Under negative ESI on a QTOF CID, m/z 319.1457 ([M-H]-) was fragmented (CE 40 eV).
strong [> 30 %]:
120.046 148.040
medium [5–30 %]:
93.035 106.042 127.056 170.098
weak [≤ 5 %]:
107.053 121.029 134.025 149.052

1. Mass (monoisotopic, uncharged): 320.1525
2. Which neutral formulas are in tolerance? C12H22ClFN6O (+0.7 ppm), C20H20N2O2 (+1.6 ppm), C19H25ClO2 (-4.2 ppm), C13H17FN8O (+6.4 ppm), C15H18F2N6 (-9.8 ppm); 35 CHNOPSFCl formulas within 10 ppm
3. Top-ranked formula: C20H20N2O2
4. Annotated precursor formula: C20H19N2O2-
5. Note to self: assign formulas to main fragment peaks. 170.098 C12H12N-; 148.040 C8H6NO2-; 127.056 C10H7-; 120.046 C7H6NO-; 106.042 C7H6O-; 93.035 C6H5O-
6. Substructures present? phenol, urea, benzene ring
7. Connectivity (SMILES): CN(Cc1ccc2ccccc2c1)C(=O)NCc1cccc(O)c1
